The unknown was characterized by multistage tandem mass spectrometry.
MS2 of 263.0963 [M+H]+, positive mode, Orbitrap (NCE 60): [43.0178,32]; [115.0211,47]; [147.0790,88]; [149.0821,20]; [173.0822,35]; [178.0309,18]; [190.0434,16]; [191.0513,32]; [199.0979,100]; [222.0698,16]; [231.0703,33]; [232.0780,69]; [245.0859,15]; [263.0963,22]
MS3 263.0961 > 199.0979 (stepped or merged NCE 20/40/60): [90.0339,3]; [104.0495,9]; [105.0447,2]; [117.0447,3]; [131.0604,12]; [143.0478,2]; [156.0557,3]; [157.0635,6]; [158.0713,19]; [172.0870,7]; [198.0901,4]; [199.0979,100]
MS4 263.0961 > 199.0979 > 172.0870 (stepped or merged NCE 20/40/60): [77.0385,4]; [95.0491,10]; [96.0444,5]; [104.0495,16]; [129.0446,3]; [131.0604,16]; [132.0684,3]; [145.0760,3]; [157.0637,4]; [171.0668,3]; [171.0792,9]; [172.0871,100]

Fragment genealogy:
C12H15N4OS+ -(CH4OS)-> C11H11N4+ -(CHN)-> C10H10N3+
{"formula": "C12H14N4OS", "class": "Diazines / Pyrimidines and pyrimidine derivatives", "name": "Thiochrome", "smiles": "CC1=C(CCO)SC2=Nc3nc(C)ncc3CN21"}
